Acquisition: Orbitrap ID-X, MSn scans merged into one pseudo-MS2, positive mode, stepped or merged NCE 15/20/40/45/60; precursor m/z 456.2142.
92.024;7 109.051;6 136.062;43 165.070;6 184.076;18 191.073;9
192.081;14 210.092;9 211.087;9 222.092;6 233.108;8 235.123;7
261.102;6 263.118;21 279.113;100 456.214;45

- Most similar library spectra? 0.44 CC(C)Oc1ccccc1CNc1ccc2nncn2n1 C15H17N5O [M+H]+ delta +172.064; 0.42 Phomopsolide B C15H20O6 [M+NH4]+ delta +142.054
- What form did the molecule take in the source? [M+H]+
- State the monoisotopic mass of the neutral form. 455.2070
- What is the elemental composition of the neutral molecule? C25H25N7O2
- Any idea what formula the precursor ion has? C25H26N7O2+
- Fragment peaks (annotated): 279.113 C17H15N2O2+; 263.118 C17H15N2O+; 136.062 C5H6N5+
- Putative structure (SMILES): CC(Nc1ncnc(N)c1C#N)c1cc2cccc(-c3ccc(=O)n(C)c3)c2c(=O)n1C(C)C
